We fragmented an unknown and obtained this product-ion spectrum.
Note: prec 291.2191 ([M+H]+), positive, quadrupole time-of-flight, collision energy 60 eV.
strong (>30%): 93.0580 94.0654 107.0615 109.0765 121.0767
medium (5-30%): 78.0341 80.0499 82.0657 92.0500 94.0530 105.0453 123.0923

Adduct [M+H]+ -> M = 291.2191 - 1.0073 = 290.2118 Da
Got 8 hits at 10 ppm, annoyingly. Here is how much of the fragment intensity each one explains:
C13H27FN4O2 +0.1 ppm, 24%
C14H31N2O2P -1.7 ppm, 14%
C16H26N4O +4.0 ppm, 100%
C13H30N4OS -7.6 ppm, 5%
C9H23FN10 +9.3 ppm, 47%
Since C16H26N4O explains more fragment intensity than any rival, it was chosen (+4.0 ppm, RDBE 6).
Going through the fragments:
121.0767 C7H9N2+, loss of C9H18N2O
109.0765 C6H9N2+, loss of C10H18N2O
107.0615 C6H7N2+, loss of C10H20N2O
94.0654 C6H8N+, loss of C10H19N3O
93.0580 C6H7N+, loss of C10H20N3O
Fragmentation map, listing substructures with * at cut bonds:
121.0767 *Cc1ccc(N(*)C)nc1
109.0765 *c1ccc(N(*)C)nc1
107.0615 *c1ccc(N(*)C)nc1
94.0654 *Cc1ccc(*)nc1
Annotation: CC1C(=O)N(C)CCN1Cc1ccc(N(C)C(C)C)nc1, C16H26N4O
